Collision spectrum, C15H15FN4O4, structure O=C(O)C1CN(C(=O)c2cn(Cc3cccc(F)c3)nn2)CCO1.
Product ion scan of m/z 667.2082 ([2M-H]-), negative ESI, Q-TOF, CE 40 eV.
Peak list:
333.1006 100 C15H14FN4O4-
130.0508 9 C5H8NO3-
CCS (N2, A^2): 241.4
